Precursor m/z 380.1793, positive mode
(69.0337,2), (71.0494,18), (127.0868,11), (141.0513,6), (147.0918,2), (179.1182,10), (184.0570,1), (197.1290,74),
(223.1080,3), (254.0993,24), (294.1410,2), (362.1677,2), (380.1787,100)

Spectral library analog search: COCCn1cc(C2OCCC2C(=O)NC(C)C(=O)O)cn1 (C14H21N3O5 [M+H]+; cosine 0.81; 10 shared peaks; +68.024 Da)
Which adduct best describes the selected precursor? [M+H]+
Elemental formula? C19H23F2N3O3
For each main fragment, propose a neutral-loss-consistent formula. 254.0993 C13H14F2NO2+; 179.1182 C10H15N2O+; 141.0513 C8H7F2+; 127.0868 C6H11N2O+; 71.0494 C4H7O+
Best-matching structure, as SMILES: COCCn1cc(C2OCCC2C(=O)NCCc2c(F)cccc2F)cn1
MS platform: Bruker timsTOF Pro 2
CE: 20 eV
Collision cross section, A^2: 191.2
